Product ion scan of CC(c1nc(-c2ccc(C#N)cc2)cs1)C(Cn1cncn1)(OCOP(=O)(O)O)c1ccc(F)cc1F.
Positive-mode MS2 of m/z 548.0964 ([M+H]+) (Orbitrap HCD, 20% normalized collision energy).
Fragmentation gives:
[{351.0754, 100}|{450.1191, 69} <C23H18F2N5OS+>|{420.1089, 34} <C22H16F2N5S+>|{227.0632, 23}]
